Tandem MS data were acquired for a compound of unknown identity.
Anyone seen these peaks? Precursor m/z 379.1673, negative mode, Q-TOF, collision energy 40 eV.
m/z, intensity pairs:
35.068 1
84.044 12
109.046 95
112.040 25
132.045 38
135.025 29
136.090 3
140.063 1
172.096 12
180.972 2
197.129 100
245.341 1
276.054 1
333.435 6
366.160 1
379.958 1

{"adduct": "[M+HCOO]-", "formula": "C18H23FN2O3", "smiles": "c1ccc(F)c(CC(=O)N2CCC(C3OCCC3C(N)=O)CC2)c1"}
